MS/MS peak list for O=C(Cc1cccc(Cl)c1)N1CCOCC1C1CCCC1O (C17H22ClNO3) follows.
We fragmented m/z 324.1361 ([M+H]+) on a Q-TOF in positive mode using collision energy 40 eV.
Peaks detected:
72.0447 0.11 "C3H6NO+"
83.0855 0.02 "C6H11+"
86.0602 0.92 "C4H8NO+"
89.0387 0.03 "C7H5+"
93.0699 0.03 "C7H9+"
125.0156 1.00 "C7H6Cl+"
154.1232 0.67 "C9H16NO+"
172.1335 0.04 "C9H18NO2+"
196.0524 0.20 "C10H11ClNO+"
